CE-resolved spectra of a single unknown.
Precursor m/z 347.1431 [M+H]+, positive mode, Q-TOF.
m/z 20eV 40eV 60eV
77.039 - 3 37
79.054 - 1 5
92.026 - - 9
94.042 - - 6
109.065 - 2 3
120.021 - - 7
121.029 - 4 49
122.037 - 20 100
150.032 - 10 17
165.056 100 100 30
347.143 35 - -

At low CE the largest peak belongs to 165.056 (C9H9O3+); by high CE, 122.037 (C7H6O2+) is largest.
Q: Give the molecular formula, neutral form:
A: C18H22N2O3S
Q: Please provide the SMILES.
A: COc1cccc(C(=O)N2CCC(c3nc(C)cs3)CC2)c1OC
